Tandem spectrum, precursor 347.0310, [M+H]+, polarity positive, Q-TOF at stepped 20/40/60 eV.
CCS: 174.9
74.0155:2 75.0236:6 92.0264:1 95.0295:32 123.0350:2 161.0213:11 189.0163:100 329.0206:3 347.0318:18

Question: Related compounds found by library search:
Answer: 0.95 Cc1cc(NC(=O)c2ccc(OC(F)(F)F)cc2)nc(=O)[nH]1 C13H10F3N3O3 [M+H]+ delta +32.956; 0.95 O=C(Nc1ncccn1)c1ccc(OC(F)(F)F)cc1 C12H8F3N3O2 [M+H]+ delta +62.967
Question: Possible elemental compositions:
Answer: C13H9F3N2O4S (+0.6 ppm), C14H2F4N6O (+3.2 ppm), C12H12F5O2PS (+6.2 ppm); 140 CHNOPSFCl formulas within 10 ppm
Question: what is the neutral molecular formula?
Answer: C13H9F3N2O4S
Question: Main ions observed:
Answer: 189.0163 C8H4F3O2+, 161.0213 C7H4F3O+
Question: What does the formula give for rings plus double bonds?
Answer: 9
Question: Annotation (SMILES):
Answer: COC(=O)c1cnc(NC(=O)c2ccc(OC(F)(F)F)cc2)s1
